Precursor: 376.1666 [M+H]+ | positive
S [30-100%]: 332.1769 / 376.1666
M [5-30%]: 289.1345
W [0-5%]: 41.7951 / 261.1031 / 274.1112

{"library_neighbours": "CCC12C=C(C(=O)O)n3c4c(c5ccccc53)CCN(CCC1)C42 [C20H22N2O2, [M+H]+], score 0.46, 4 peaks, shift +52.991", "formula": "C19H22FN3O4", "precursor_ion": "C19H23FN3O4+", "fragments": "332.1769 C18H23FN3O2+, 289.1345 C16H18FN2O2+, 274.1112 C15H15FN2O2+", "neutral_losses": "CO2 (carbon dioxide) to 332.1769", "class": "Quinoline carboxylic acids", "smiles": "COc1c(N2CCNC(C)C2)c(F)cc2c(=O)c(C(=O)O)cn(C3CC3)c12", "name": "Gatifloxacin", "instrument": "Orbitrap ID-X", "collision_energy": "NCE 20"}
